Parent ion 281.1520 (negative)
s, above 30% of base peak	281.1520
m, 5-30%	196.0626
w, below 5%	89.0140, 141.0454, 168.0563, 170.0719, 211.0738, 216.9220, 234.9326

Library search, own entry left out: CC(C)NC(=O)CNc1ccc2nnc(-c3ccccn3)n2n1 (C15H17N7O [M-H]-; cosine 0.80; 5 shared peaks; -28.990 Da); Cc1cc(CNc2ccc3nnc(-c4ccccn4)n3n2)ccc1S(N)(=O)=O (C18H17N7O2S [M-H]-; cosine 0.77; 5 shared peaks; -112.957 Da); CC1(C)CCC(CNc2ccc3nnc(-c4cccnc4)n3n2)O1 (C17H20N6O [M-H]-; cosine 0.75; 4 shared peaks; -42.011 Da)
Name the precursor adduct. [M-H]-
Proposed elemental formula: C15H18N6
Assign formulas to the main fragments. 196.0626 C10H6N5-
Structure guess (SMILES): c1ccnc(-c2nnc3ccc(NC(CC)CC)nn23)c1
Which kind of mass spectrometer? Orbitrap ID-X
CE: stepped or merged NCE 20/45/60
